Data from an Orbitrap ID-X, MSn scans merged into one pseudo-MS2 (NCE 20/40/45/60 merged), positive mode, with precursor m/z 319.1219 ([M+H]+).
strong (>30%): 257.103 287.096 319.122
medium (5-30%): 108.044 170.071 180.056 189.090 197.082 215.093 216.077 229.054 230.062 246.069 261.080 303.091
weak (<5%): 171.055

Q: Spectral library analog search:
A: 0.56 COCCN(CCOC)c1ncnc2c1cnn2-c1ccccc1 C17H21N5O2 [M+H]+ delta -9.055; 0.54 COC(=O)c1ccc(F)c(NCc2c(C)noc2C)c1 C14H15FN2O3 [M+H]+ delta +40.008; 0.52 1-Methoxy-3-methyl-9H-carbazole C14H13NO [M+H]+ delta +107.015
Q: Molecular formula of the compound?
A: C15H18N4O2S
Q: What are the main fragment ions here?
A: 287.096 C14H15N4OS+, 261.080 C12H13N4OS+, 257.103 C13H13N4O2+, 246.069 C12H12N3OS+, 197.082 C11H9N4+
Q: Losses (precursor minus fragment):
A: CH4O (methanol) to 287.096
Q: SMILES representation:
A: COc1ccc(NC(C)=O)cc1Nc1nc(SC)ncc1C
